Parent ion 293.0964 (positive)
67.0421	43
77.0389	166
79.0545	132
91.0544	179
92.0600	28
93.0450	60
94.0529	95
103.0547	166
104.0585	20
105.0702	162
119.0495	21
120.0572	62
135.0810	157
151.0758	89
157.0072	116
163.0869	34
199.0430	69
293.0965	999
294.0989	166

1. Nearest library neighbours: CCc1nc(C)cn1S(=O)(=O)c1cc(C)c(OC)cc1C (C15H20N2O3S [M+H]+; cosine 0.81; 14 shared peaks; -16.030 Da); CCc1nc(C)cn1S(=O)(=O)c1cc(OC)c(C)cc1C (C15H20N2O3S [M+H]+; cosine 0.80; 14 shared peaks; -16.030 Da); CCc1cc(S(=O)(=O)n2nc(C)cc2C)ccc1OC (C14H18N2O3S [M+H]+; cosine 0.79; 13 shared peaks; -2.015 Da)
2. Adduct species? [M+H]+
3. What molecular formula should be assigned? C14H16N2O3S
4. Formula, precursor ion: C14H17N2O3S+
5. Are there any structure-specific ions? 91.0544 = benzyl/tropylium, 77.0389 = phenyl
6. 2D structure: CCc1cc(S(=O)(=O)Nc2ccncc2)ccc1OC
7. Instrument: Bruker timsTOF Pro 2
8. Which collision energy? 20/40/60 eV combined
9. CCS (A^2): 173.0
